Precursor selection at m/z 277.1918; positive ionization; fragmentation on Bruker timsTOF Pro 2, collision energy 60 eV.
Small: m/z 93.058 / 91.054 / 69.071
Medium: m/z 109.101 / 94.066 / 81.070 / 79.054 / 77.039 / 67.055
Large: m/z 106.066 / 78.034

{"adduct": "[M+H]+", "neutral_mass": "276.1838", "precursor_ion": "C16H25N2O2+", "fragments": "109.101 C8H13+; 106.066 C7H8N+; 94.066 C6H8N+; 78.034 C5H4N+; 67.055 C5H7+", "formula": "C16H24N2O2", "rdbe": "6", "groups": "amide; alcohol; pyridine", "smiles": "CC1(C)CCCC(O)(C(=O)NCCc2ccccn2)C1"}
